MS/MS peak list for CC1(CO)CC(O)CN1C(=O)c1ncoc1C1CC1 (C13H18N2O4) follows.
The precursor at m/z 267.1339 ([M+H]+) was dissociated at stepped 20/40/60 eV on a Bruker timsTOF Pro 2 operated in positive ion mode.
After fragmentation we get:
* (136.0401) 100
* (249.1236) 55
* (108.0451) 50
* (195.0769) 25
* (267.1342) 24
* (231.1124) 24
* (80.0500) 22
* (114.0917) 19
Ion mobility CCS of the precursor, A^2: 159.7
